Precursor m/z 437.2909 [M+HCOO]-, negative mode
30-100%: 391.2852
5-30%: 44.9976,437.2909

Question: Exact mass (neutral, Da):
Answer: 392.2927
Question: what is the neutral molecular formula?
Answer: C24H40O4
Question: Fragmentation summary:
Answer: 391.2852 C24H39O4-, 44.9976 CHO2-
Question: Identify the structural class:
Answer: Bile acids, alcohols and derivatives
Question: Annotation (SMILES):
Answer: CC(CCC(=O)O)C1CCC2C3C(O)CC4CC(O)CCC4(C)C3CCC12C
Question: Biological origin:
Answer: Homo sapiens
Question: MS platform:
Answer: Orbitrap ID-X, MSn scans merged into one pseudo-MS2
Question: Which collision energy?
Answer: stepped or merged NCE 15/20/40/60
